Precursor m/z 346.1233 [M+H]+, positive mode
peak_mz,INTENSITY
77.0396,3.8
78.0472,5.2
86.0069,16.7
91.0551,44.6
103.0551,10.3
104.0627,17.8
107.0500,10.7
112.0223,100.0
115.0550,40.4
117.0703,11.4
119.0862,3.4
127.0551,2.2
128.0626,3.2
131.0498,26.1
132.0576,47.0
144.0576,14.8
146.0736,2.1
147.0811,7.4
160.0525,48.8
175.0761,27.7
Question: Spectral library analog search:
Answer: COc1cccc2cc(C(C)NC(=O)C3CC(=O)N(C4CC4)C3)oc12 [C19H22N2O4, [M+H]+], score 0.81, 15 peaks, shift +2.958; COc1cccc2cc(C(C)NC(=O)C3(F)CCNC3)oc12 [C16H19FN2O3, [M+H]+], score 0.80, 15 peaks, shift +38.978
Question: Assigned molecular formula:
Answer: C17H19N3O3S
Question: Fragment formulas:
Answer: 175.0761 C11H11O2+, 131.0498 C9H7O+, 115.0550 C9H7+, 112.0223 C5H6NS+, 91.0551 C7H7+
Question: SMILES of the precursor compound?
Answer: COc1cccc2cc(C(C)NC(=O)NC(C)c3nccs3)oc12
Question: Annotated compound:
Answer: 3-[1-(7-methoxy-1-benzofuran-2-yl)ethyl]-1-[1-(1,3-thiazol-2-yl)ethyl]urea
Question: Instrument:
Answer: Bruker timsTOF Pro 2
Question: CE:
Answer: 60 eV
